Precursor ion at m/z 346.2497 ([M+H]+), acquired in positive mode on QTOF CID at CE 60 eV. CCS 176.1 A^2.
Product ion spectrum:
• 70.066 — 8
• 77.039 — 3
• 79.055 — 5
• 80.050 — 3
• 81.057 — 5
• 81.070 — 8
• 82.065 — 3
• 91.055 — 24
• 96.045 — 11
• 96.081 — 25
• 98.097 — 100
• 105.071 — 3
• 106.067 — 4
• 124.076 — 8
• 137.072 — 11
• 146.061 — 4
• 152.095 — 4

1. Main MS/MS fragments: 137.072 C7H9N2O+; 98.097 C6H12N+; 96.081 C6H10N+; 96.045 C5H6NO+; 91.055 C7H7+
2. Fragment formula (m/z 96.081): C6H10N+
3. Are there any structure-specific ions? 91.055 = benzyl/tropylium
4. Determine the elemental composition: C20H31N3O2
5. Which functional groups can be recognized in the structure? alcohol; tertiary amine; urea; benzene ring; piperidine
6. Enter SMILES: C(c1ccc(CNC(=O)N2CCCC(C)(O)C2)cc1)N1CCCCC1
7. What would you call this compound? 3-hydroxy-3-methyl-N-({4-[(piperidin-1-yl)methyl]phenyl}methyl)piperidine-1-carboxamide
